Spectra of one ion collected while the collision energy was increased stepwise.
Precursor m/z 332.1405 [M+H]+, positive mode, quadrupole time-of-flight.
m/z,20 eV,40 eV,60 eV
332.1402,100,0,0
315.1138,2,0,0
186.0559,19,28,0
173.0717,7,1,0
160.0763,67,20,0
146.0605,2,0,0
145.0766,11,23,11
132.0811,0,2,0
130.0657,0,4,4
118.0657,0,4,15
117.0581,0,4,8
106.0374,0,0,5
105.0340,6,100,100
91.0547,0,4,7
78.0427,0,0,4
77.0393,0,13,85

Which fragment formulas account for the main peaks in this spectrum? 186.0559 C11H8NO2+, 160.0763 C10H10NO+, 145.0766 C9H9N2+, 118.0657 C8H8N+, 77.0393 C6H5+
From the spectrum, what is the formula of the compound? C20H17N3O2
State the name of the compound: 3-methyl-N-(2-methyl-1H-indol-5-yl)-5-phenyl-1,2-oxazole-4-carboxamide
Candidate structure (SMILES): c1ccccc1-c1onc(C)c1C(=O)Nc1ccc2[nH]c(C)cc2c1
